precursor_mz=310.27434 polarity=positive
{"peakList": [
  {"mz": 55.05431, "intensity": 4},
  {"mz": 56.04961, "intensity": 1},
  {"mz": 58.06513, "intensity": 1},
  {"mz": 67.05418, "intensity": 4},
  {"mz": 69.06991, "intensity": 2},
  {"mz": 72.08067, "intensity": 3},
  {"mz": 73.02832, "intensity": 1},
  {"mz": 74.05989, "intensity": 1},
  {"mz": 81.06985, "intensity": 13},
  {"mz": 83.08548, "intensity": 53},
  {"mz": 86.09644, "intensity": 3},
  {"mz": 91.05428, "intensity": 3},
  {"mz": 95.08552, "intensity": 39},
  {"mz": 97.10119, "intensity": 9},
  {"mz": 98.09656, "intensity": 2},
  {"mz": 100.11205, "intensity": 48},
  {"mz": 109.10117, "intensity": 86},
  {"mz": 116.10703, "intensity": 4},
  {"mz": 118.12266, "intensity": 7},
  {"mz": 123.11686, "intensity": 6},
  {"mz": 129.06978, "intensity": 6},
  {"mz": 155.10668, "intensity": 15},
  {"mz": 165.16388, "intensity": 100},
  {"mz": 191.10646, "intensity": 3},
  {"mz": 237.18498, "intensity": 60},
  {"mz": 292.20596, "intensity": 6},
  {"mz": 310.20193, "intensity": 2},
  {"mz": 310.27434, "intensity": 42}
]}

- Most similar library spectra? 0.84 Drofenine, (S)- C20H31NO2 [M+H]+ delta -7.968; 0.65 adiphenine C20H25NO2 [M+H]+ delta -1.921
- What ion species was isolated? [M+H]+
- Neutral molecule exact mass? 309.2668
- Which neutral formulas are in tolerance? C19H35NO2 (+0.9 ppm)
- Formula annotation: C19H35NO2
- Annotate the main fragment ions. 237.18498 C15H25O2+; 165.16388 C12H21+; 109.10117 C8H13+
- What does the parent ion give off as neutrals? C4H11N (diethylamine) to 237.18498
- Which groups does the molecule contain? ester, tertiary amine
- Translate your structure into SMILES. CCN(CC)CCOC(=O)C1(C2CCCCC2)CCCCC1
- Substance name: dicyclomine
- Instrument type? Orbitrap ID-X
- Collision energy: NCE 30
